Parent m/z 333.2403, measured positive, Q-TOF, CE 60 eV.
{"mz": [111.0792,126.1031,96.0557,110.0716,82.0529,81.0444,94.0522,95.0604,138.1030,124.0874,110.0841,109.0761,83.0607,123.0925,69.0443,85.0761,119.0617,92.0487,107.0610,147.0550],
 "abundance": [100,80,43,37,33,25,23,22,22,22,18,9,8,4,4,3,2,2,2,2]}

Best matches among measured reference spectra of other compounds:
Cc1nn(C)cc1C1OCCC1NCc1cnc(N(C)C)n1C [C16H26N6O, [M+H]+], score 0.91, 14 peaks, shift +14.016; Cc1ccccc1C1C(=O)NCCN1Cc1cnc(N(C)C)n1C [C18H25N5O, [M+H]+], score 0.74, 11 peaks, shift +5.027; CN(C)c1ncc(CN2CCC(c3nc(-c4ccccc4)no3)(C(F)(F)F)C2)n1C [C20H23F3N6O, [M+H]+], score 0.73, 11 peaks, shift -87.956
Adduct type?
[M+H]+
Candidate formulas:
C19H31F3O (+1.0 ppm), C17H28N6O (+1.7 ppm), C21H32O3 (-6.4 ppm), C18H33FO4 (-9.8 ppm); 15 CHNOPSFCl formulas within 10 ppm
What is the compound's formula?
C17H28N6O
Ion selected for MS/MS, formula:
C17H29N6O+
Translate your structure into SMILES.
CC(C)n1cc(C2OCCC2NCc2cnc(N(C)C)n2C)cn1
Identified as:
N,N,1-trimethyl-5-({[(2R,3S)-2-[1-(propan-2-yl)-1H-pyrazol-4-yl]oxolan-3-yl]amino}methyl)-1H-imidazol-2-amine
